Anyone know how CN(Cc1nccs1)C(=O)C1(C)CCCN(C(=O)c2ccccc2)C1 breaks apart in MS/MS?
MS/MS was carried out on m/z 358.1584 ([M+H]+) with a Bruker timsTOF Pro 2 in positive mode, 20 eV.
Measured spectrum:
STRONG (over 30%):
202.1233 [C13H16NO+]; 230.1182 [C14H16NO2+]; 358.1593 [C19H24N3O2S+]
MEDIUM (5 to 30%):
105.0341 [C7H5O+]
